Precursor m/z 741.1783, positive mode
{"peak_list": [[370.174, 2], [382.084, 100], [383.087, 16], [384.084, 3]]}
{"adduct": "[2M+Na]+", "formula": "C17H17N3O4S", "instrument": "Bruker timsTOF Pro 2", "collision_energy": "60 eV", "ccs": "256.8"}
